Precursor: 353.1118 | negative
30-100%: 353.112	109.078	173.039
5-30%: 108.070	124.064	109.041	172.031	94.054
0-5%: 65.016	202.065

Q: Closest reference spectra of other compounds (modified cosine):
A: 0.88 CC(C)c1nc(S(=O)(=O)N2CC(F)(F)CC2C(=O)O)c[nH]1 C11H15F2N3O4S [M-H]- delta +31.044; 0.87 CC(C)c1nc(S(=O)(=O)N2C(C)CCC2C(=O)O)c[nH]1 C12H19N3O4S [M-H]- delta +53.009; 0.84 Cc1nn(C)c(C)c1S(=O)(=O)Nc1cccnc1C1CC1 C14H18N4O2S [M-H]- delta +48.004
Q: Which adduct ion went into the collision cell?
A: [M-H]-
Q: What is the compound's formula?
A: C15H22N4O2S2
Q: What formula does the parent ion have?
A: C15H21N4O2S2-
Q: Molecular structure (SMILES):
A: Cc1nc2c(s1)C(N(C)S(=O)(=O)c1c[nH]c(C(C)C)n1)CCC2
Q: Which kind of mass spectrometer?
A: Bruker timsTOF Pro 2
Q: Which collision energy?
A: 20/40/60 eV combined
Q: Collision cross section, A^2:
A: 182.4
